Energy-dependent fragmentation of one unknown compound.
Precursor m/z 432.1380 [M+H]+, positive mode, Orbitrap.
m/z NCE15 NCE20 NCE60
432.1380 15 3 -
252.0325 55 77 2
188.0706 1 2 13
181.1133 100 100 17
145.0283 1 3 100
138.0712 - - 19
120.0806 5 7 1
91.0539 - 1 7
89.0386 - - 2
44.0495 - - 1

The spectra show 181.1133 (C10H14FN2+) as the strongest signal at low energy, with 145.0283 (C9H5O2+) taking its place at high energy.
fragments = 252.0325 C11H10NO4S+; 188.0706 C11H10NO2+; 181.1133 C10H14FN2+; 145.0283 C9H5O2+; 138.0712 C8H9FN+
formula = C21H22FN3O4S
smiles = O=C(NCCS(=O)(=O)N1CCN(c2ccccc2F)CC1)c1cc2ccccc2o1
